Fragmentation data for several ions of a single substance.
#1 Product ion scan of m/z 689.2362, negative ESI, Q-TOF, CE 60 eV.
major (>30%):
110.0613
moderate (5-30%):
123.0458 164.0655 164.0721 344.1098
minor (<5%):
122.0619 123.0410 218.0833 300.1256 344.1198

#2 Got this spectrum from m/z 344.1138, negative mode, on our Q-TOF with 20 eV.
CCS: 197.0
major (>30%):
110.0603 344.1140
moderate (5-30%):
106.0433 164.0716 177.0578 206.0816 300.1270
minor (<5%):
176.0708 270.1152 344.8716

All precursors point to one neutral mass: 345.1217 from 689.2362 as [2M-H]-, 345.1211 from 344.1138 as [M-H]-.
Deduce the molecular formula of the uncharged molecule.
C18H19NO6
Write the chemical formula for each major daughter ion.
from the [M-H]- precursor, 300.1270 C17H18NO4-, 177.0578 C10H9O3-, 164.0716 C9H10NO2-, 110.0603 C6H8NO-, 106.0433 C7H6O-
Molecular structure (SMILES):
COc1ccc2c(c1)OCC(C(=O)NCc1cc(C(=O)O)c(C)o1)C2
